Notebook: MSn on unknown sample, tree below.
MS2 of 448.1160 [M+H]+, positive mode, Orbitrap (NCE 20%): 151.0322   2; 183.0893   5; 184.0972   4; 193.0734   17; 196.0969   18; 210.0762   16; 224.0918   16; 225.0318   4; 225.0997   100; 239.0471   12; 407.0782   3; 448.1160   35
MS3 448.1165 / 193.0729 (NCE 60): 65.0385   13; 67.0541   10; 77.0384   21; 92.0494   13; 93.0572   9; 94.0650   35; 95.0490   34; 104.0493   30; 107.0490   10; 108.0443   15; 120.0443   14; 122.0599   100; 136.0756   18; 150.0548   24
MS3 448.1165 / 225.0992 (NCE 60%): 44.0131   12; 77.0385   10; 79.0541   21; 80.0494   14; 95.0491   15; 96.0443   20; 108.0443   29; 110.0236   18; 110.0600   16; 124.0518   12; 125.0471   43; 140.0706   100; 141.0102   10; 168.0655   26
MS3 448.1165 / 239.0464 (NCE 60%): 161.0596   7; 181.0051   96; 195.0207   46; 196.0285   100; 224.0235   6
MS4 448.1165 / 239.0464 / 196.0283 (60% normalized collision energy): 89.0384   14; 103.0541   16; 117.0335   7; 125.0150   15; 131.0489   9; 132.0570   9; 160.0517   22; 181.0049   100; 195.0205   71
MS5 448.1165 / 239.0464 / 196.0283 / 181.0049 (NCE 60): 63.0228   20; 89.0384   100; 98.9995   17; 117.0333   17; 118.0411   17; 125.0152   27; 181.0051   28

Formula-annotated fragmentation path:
C22H23ClNO7+, minus C12H12ClO4 gives C10H11NO3+
C22H23ClNO7+, minus C11H8ClO3 gives C11H15NO4+
C22H23ClNO7+, minus C10H11NO4 gives C12H12ClO3+, minus C2H3O gives C10H9ClO2+, minus CH3 gives C9H6ClO2+
formula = C22H22ClNO7
smiles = COc1cc(NC(=O)COc2cc3oc(=O)c(C)c(C)c3cc2Cl)cc(OC)c1OC
name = 2-[(6-chloro-3,4-dimethyl-2-oxo-2H-chromen-7-yl)oxy]-N-(3,4,5-trimethoxyphenyl)acetamide
